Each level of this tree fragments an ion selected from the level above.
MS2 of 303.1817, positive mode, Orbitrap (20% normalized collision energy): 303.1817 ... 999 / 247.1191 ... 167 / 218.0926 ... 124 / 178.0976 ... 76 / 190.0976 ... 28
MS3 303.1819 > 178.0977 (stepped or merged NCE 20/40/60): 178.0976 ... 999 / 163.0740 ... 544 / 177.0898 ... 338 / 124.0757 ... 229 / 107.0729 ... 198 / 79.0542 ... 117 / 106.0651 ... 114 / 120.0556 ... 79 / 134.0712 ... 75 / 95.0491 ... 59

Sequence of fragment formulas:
C16H23N4O2+ -(C7H11NO)-> C9H12N3O+
Which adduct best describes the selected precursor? [M+H]+. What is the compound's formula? C16H22N4O2. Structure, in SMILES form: Cc1cc(C)c2c(OCC(=O)N3CCC3(C)C)nn(C)c2n1.
